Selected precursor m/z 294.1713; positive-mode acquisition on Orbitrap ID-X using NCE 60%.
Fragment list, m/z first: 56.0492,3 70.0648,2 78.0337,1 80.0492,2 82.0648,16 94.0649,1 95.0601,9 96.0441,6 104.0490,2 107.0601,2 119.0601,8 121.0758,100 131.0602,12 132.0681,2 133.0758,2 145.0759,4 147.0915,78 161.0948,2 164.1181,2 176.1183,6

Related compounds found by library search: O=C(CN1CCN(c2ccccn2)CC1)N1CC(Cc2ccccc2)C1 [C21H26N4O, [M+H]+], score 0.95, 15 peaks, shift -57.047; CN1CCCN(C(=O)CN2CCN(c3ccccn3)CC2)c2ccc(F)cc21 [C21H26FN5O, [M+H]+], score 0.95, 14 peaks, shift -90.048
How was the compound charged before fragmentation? [M+H]+
Monoisotopic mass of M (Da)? 293.1640
Formulas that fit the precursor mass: C17H19N5 (-0.1 ppm), C13H24FNO5 (+0.6 ppm), C14H28FNS2 (-2.4 ppm), C14H20FN5O (-4.0 ppm), C16H23NO4 (+4.5 ppm); 7 CHNOPSFCl formulas within 5 ppm
Neutral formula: C17H19N5
What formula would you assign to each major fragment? 176.1183 C10H14N3+; 147.0915 C9H11N2+; 145.0759 C9H9N2+; 131.0602 C8H7N2+; 121.0758 C7H9N2+; 119.0601 C7H7N2+; 95.0601 C5H7N2+; 82.0648 C5H8N+
Does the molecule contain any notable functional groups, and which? tertiary amine, benzene ring, pyridine, piperazine, imidazole
Enter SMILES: c1ccc(N2CCN(Cc3nc4ccccc4[nH]3)CC2)nc1
